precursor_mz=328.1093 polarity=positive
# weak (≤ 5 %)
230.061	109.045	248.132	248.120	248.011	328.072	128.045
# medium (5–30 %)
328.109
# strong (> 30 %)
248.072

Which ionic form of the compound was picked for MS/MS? [M+H]+. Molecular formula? C17H14FN3O3. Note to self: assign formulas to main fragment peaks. 230.061 C13H9FNO2+, 109.045 C7H6F+. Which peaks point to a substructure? 109.045 = fluorobenzyl. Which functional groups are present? amide, benzene ring, pyridine, aryl fluoride. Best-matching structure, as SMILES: Cc1cc(NC(=O)c2cccn(Cc3ccccc3F)c2=O)no1. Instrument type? Orbitrap ID-X. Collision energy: 20% (normalized).
